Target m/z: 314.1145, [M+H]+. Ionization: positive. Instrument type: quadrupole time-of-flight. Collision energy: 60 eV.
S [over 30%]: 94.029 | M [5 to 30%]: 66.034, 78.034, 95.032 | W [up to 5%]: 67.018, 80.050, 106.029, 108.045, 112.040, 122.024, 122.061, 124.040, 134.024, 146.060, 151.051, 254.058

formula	C16H15N3O4
smiles	CC(C)Oc1cccnc1C(=O)Nc1ccc2oc(=O)[nH]c2c1
